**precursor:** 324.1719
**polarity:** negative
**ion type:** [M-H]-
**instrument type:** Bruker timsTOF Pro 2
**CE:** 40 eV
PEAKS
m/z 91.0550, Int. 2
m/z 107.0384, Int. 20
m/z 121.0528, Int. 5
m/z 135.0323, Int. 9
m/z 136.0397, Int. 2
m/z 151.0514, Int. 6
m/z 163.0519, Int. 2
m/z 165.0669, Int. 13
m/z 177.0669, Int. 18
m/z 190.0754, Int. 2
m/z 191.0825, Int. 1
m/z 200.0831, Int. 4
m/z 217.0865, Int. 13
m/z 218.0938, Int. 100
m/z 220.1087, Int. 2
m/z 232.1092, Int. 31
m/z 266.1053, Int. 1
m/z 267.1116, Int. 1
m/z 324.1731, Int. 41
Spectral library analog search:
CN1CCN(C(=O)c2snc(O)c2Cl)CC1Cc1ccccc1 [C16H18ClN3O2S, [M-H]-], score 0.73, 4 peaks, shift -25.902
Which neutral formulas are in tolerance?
C19H23N3O2 (+0.5 ppm), C12H23N9S (-1.6 ppm), C12H20FN9O (+5.2 ppm), C11H28ClN7S (-7.3 ppm), C12H28N3O5P (+7.7 ppm); 28 CHNOPSFCl formulas within 10 ppm
What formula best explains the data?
C19H23N3O2
Fragment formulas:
232.1092 C12H14N3O2-; 218.0938 C11H12N3O2-; 107.0384 C6H5NO-
Which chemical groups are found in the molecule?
amide, tertiary amine, benzene ring, pyridine, piperazine
Compound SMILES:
Cc1cncc(C(=O)N2CCN(C)C(Cc3ccccc3)C2)c1O
